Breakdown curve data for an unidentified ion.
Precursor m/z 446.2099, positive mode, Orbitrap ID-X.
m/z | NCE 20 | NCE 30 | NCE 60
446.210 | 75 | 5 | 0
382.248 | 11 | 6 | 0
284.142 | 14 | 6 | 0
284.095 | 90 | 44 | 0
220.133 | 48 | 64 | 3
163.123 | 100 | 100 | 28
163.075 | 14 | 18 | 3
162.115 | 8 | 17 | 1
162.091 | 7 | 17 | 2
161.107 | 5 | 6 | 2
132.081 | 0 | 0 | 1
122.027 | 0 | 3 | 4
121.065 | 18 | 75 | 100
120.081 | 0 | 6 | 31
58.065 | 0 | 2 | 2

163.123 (C10H15N2+) rules the low-energy spectrum, and 121.065 (C8H9O+) rules the high-energy one.
{"adduct": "[M+H]+", "formula": "C23H31N3O4S", "smiles": "COc1ccc(CCC(=O)NCCCS(=O)(=O)N2CCN(c3ccccc3)CC2)cc1"}
